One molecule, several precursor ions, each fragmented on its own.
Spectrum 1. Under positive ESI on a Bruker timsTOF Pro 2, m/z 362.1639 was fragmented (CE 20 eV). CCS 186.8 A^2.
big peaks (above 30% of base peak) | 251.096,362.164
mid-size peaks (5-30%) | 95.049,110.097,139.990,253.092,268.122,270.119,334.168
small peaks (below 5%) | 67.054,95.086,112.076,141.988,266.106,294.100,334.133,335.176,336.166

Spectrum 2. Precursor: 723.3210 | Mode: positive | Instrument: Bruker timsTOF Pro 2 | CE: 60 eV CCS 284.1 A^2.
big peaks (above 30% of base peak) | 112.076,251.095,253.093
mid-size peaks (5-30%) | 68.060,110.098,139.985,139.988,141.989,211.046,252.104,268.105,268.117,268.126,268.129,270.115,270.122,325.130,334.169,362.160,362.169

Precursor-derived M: 361.1566 from 362.1639 as [M+H]+, 361.1569 from 723.3210 as [2M+H]+.
- Chemical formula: C19H24ClN3O2
- Product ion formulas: from the [M+H]+ precursor, 334.168 C18H25ClN3O+, 268.122 C13H19ClN3O+, 251.096 C13H16ClN2O+, 139.990 C6H3ClNO+, 110.097 C7H12N+
- Can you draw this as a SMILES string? O=C(NC1CCCCCN(C(=O)c2ccncc2Cl)C1)C1CC12CC2
- Compound: N-[1-(3-chloropyridine-4-carbonyl)azocan-3-yl]spiro[2.2]pentane-1-carboxamide
